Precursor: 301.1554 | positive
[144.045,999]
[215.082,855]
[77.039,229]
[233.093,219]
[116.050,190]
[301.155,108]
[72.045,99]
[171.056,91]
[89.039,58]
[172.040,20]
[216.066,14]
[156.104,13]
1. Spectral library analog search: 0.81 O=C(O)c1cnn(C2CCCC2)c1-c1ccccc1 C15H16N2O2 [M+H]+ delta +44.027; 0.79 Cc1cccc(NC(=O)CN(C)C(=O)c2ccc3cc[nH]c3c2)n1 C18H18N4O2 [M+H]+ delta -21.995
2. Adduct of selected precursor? [M+H]+
3. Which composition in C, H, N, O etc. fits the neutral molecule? C17H20N2O3
4. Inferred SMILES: CCC1(C)COCCN1C(=O)c1cc(-c2ccccc2)no1
5. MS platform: Bruker timsTOF Pro 2
6. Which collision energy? 20/40/60 eV combined
7. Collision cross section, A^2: 173.6
